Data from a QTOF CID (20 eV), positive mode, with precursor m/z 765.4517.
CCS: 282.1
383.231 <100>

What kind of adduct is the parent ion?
[2M+H]+
Give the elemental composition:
C19H26N8O
Q: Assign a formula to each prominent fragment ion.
383.231 C19H27N8O+
